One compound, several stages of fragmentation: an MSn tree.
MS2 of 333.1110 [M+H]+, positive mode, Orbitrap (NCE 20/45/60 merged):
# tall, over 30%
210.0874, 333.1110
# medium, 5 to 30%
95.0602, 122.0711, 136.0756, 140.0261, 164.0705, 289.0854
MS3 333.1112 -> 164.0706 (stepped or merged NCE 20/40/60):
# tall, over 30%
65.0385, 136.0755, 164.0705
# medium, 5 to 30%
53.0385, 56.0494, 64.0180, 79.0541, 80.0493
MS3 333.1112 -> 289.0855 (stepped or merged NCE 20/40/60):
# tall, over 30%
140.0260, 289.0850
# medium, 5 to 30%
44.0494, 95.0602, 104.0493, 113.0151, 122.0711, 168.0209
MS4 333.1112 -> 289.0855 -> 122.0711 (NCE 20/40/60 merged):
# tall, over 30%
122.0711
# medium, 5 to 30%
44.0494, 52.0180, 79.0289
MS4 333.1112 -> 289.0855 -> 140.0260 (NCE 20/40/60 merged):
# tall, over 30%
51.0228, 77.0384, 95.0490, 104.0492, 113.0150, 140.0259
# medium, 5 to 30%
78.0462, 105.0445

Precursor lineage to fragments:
C16H18ClN4O2+ -(C2H4O)-> C14H14ClN4O+ -(C8H6ClNO)-> C6H8N3+
C16H18ClN4O2+ -(C2H4O)-> C14H14ClN4O+ -(C7H7N3O)-> C7H7ClN+
Q: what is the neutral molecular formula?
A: C16H17ClN4O2
Q: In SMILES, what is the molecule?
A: Cc1ccc(NC(=O)c2ccc(N3CCOCC3)nn2)cc1Cl
